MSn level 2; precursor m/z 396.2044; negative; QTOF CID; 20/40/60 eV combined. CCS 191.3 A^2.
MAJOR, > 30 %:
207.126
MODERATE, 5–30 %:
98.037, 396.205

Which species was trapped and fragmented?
[M-H]-
Molecular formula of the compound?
C21H27N5O3
Top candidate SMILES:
Cn1c(C2C(C3CC3)CCN2C(=O)NCc2cccc3c2CCOC3)n[nH]c1=O
